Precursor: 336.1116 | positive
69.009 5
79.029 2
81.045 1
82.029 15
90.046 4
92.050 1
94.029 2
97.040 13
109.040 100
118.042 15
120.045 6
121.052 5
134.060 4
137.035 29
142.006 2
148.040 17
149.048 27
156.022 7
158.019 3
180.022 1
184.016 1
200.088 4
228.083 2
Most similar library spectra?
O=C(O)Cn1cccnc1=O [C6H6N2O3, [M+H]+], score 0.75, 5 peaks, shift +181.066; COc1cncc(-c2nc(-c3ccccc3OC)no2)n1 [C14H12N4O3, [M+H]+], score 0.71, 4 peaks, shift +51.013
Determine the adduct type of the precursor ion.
[M+H]+
Chemical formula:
C16H18ClN3O3
Resolved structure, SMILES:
c1ccnc(=O)n1CC(=O)Nc1ccc(OCC(C)C)c(Cl)c1
Record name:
N-[3-chloro-4-(2-methylpropoxy)phenyl]-2-(2-oxo-1,2-dihydropyrimidin-1-yl)acetamide
MS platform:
Bruker timsTOF Pro 2
Collision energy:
40 eV
Collision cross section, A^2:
189.4
